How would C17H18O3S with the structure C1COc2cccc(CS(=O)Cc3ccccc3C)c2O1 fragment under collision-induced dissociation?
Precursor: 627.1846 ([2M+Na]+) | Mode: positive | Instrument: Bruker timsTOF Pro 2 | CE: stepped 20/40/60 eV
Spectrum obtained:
176.0270[14](C8H9NaOS+) 220.0168[36](C9H9NaO3S+) 325.0871[100](C17H18NaO3S+)
Ion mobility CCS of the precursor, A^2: 237.1
